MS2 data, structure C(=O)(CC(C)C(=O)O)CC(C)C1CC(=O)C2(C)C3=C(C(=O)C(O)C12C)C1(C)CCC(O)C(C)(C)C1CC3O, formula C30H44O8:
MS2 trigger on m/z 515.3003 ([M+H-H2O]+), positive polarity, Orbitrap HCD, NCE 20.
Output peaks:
139.0751 36
325.1779 20
349.2146 41
385.2018 20
451.2844 97
461.2686 44
479.2790 64
497.2895 100
515.3016 40
